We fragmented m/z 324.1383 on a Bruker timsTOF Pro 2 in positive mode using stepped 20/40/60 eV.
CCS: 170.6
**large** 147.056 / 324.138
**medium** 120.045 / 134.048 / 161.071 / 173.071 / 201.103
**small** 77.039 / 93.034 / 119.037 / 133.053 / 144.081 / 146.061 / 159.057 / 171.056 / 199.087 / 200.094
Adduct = [M+H]+
Formula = C15H21N3O3S
Fragments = 201.103 C12H13N2O+; 173.071 C10H9N2O+; 147.056 C8H7N2O+; 134.048 C7H6N2O+; 120.045 C7H6NO+
Diagnostic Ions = 77.039 = phenyl
Smiles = CCCS(=O)(=O)NC1CCN(c2nc3ccccc3o2)CC1
